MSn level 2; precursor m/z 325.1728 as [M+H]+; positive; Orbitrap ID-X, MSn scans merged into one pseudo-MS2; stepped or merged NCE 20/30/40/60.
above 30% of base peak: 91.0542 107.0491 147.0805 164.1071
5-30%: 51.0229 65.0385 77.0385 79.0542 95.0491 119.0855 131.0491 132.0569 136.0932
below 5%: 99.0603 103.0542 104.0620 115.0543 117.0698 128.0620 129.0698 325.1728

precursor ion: C17H23F2N2O2+
fragments: 164.1071 C10H14NO+; 147.0805 C10H11O+; 119.0855 C9H11+; 107.0491 C7H7O+; 91.0542 C7H7+
diagnostic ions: 91.0542 = benzyl/tropylium, 77.0385 = phenyl
formula: C17H22F2N2O2
rdbe: 7
smiles: O=C(NCC1CCOc2ccccc21)NC1CCC(F)(F)CC1
